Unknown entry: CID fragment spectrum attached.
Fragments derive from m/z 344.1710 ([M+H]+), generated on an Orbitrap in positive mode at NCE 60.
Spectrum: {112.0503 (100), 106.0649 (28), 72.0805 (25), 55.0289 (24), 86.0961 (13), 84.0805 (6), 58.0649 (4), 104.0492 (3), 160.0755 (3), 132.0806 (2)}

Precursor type [M+H]+; M(neutral) = 344.1710 - 1.0073 = 343.1637 Da.
22 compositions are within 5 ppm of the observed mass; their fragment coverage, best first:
C12H22ClN9O +0.4 ppm, 100%
C11H22N9O2P +0.9 ppm, 100%
C17H21N5O3 -2.1 ppm, 100%
C12H21F4N5O2 +1.7 ppm, 82%
Candidate C17H21N5O3 preferred (-2.1 ppm, RDBE 10); candidates such as C12H22ClN9O achieve the same coverage only with more heteroatom kinds.
Identify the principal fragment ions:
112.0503 C4H6N3O+, loss of C13H16N2O2
106.0649 C7H8N+, loss of C10H14N4O3
104.0492 C7H6N+, loss of C10H16N4O3
86.0961 C5H12N+, loss of C12H10N4O3
84.0805 C5H10N+, loss of C12H12N4O3
72.0805 C4H10N+, loss of C13H12N4O3
58.0649 C3H8N+, loss of C14H14N4O3
So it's CCN(C(=O)Cn1ncn(C)c1=O)C1CCN(c2ccccc2)C1=O, which fits C17H21N5O3.
Because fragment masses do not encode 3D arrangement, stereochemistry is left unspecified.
